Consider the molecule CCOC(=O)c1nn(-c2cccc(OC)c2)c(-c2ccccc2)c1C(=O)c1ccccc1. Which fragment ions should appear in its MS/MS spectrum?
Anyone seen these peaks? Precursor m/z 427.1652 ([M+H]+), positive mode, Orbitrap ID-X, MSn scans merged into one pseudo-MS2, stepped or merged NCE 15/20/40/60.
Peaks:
[77.038, 17]; [92.026, 3]; [95.049, 10]; [105.033, 23]; [105.045, 4]; [210.091, 10]; [263.058, 4]; [337.097, 5]; [349.097, 5]; [365.092, 5]; [381.123, 100]; [427.165, 10]
